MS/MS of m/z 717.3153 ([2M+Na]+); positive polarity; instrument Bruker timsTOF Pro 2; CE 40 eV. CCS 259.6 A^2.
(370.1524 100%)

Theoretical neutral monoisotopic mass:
347.1634
Which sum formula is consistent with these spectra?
C21H21N3O2
Give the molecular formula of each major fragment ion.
370.1524 C21H21N3NaO2+
